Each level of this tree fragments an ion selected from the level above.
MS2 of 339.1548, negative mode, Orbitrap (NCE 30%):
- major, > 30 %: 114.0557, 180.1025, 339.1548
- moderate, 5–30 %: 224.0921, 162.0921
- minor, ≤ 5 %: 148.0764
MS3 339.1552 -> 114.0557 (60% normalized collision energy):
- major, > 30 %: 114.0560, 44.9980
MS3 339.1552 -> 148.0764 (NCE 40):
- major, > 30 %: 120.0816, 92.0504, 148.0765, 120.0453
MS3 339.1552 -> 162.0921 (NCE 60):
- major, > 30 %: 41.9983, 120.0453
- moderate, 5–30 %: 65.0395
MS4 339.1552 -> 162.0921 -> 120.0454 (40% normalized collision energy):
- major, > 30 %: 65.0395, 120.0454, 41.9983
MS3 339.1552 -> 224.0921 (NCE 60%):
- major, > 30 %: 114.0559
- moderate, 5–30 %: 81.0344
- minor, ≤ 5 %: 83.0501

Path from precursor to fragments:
C16H23N2O6- -(C11H15NO4)-> C5H8NO2-
C16H23N2O6- -(C7H13NO5)-> C9H10NO-
C16H23N2O6- -(C6H11NO5)-> C10H12NO- -(C3H6)-> C7H6NO-
C16H23N2O6- -(C5H9NO2)-> C11H14NO4-
Fragmented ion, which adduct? [M-H]-
Elemental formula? C16H24N2O6
Can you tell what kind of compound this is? Organic acids and derivatives > Carboxylic acids and derivatives > Amino acids, peptides, and analogues
Structural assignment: O=C(O)C1CCCN1C(=O)CCCCC(=O)N1CCCC1C(=O)O
Library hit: Miridesap
